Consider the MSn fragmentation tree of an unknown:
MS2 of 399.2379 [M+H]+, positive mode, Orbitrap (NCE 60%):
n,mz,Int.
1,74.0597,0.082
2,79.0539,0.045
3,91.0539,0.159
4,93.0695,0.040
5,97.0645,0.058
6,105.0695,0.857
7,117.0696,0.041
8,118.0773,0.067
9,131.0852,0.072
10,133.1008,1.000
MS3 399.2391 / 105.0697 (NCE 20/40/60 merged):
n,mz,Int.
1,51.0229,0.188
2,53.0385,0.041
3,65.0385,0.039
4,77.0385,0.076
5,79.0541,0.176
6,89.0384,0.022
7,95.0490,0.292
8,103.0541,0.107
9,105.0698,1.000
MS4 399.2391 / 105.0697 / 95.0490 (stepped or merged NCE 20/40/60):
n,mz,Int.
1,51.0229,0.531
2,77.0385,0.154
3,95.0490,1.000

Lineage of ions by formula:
C22H31N4O3+, minus C14H22N4O3 gives C8H9+
What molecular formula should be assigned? C22H30N4O3
Molecular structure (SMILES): CC(C)c1ccc(Cn2nccc2NC(=O)N2CCOC3(CCCOC3)C2)cc1
